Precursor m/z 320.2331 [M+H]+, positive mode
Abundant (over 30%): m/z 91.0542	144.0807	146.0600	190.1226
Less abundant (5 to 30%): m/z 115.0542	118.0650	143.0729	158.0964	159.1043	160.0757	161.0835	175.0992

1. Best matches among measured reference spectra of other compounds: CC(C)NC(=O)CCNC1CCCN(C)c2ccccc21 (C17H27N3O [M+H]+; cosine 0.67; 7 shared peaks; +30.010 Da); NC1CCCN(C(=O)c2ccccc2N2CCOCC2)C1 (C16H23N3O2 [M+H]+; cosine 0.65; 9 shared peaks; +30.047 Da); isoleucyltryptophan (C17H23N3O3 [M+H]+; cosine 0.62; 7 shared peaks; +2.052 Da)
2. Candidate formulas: C18H29N3O2 (-0.5 ppm), C13H30ClN7 (+2.2 ppm), C11H29N9S (-2.6 ppm), C11H26FN9O (+4.4 ppm); 5 CHNOPSFCl formulas within 5 ppm
3. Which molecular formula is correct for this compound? C18H29N3O2
4. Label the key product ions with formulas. 190.1226 C12H16NO+, 159.1043 C11H13N+, 158.0964 C11H12N+, 146.0600 C9H8NO+, 144.0807 C10H10N+, 118.0650 C8H8N+, 115.0542 C9H7+, 91.0542 C7H7+
5. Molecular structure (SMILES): COc1c(N)ccc2c1CCCC(N1CCN(CCO)CC1)C2
6. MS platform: Orbitrap ID-X, MSn scans merged into one pseudo-MS2
7. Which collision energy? merged NCE 20/30/40/60
